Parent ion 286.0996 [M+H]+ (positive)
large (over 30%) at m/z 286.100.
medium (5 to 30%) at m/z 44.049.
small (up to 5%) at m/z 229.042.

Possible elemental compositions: C9H18Cl2FN5 (0.0 ppm), C12H13F2N3O3 (-0.6 ppm), C17H16ClNO (+1.0 ppm), C16H16NO2P (+1.6 ppm), C9H20ClN3O3S (+3.3 ppm); 15 CHNOPSFCl formulas within 5 ppm. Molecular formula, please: C17H16ClNO. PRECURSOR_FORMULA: C17H17ClNO+. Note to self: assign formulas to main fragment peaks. 229.042 C14H10ClO+; 44.049 C2H6N+. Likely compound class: Organoheterocyclic compounds > Benzoxepines > Dibenzoxepines. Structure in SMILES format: c1cc2c(cc1Cl)C1CN(C)CC1c1ccccc1O2. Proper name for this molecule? Asenapine. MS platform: Orbitrap ID-X. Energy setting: NCE 20%.
